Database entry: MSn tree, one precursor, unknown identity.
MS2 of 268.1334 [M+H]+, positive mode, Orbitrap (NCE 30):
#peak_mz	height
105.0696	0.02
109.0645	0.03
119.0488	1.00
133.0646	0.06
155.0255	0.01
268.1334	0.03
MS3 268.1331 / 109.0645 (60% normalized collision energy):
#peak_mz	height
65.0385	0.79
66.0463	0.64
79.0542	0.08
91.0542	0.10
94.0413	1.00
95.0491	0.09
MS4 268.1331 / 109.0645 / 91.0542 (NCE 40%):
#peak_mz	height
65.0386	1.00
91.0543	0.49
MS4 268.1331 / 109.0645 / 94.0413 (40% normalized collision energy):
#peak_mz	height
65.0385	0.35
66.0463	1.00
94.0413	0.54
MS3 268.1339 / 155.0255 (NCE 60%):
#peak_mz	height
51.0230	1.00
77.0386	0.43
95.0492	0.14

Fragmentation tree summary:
C17H18NO2+, minus C10H9NO gives C7H9O+, minus H2O gives C7H7+
C17H18NO2+, minus C10H9NO gives C7H9O+, minus CH3 gives C6H6O+
{"formula": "C17H17NO2", "smiles": "Cc1cccc(C(=O)NC2COc3ccccc3C2)c1"}
